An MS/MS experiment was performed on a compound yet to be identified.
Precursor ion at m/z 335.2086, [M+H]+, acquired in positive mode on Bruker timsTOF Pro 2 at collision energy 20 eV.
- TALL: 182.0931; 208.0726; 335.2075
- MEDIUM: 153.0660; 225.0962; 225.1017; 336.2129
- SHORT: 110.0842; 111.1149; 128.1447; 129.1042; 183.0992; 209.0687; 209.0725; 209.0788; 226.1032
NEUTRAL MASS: 334.2005
PRECURSOR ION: C17H27N4O3+
FRAGMENTS: 225.0962 C9H13N4O3+; 208.0726 C9H10N3O3+; 182.0931 C8H12N3O2+; 153.0660 C7H9N2O2+; 128.1447 C8H18N+
FORMULA: C17H26N4O3
RDBE: 7
GROUPS: urea; pyrrolidine; pyrimidine; long alkyl chain
SMILES: c1c(C2CCN(C(=O)NC3CCCCCCC3)C2)[nH]c(=O)[nH]c1=O
